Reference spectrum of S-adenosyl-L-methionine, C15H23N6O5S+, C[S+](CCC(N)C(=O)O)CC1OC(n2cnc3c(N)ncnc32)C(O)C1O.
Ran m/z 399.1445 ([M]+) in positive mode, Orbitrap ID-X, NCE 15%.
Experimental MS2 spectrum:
Tall (>30%): 250.0934 [C10H12N5O3+] | Medium (5-30%): 102.0548 [C4H8NO2+],136.0616 [C5H6N5+],264.0901 [C10H18NO5S+],298.0969 [C11H16N5O3S+],399.1440 [C15H23N6O5S+]
